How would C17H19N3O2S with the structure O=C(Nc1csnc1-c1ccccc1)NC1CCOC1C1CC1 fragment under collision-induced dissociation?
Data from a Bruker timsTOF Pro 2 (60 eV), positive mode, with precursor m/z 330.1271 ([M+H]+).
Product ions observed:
77.0387	100
79.0542	43
81.0572	53
81.0699	40
82.0650	44
91.0546	75
110.0968	60
185.0169	92
Collision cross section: 173.3
